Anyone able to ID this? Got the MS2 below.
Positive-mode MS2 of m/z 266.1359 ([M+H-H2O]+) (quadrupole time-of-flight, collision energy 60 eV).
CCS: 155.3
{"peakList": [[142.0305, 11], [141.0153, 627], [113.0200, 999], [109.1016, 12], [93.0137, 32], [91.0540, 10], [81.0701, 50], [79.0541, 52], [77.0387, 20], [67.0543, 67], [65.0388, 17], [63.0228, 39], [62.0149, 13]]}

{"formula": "C15H19F2NO2", "smiles": "CC1(CNC(=O)c2cccc(F)c2F)CCCCC1O", "name": "2,3-difluoro-N-[(2-hydroxy-1-methylcyclohexyl)methyl]benzamide"}
